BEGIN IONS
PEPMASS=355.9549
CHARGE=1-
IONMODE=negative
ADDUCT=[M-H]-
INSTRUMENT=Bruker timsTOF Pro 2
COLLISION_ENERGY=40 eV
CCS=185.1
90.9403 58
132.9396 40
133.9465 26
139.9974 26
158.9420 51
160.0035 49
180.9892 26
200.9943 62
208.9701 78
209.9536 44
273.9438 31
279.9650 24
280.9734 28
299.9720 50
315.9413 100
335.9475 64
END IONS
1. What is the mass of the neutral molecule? 356.9620
2. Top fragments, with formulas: 335.9475 C10H5ClF2N3O2S2-; 315.9413 C10H4ClFN3O2S2-; 299.9720 C10H4F2N3O2S2-; 200.9943 C7H3F2N2OS-; 158.9420 C4ClN2OS-
3. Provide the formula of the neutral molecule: C10H7ClF3N3O2S2
4. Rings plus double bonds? 7
5. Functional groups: amide; phenol; thiazole; trifluoromethyl; aryl chloride
6. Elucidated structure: Cc1csc(C(NC(=O)c2snc(O)c2Cl)C(F)(F)F)n1
